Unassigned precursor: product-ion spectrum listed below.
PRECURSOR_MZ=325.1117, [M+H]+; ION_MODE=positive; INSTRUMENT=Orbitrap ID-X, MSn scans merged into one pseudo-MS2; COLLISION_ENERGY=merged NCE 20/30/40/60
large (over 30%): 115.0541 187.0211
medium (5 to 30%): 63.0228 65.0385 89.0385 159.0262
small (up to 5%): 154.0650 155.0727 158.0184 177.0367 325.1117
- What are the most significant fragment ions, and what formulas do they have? 187.0211 C11H7OS+, 159.0262 C10H7S+, 158.0184 C10H6S+, 89.0385 C7H5+
- Can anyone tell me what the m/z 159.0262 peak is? C10H7S+
- Write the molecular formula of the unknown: C17H16N4OS
- double_bond_equivalents: 12
- Which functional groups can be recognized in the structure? amide; benzene ring; pyrrolidine; thiophene
- Connectivity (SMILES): O=C(c1ccc(-c2ccsc2)cc1)N1CCC(n2ccnn2)C1
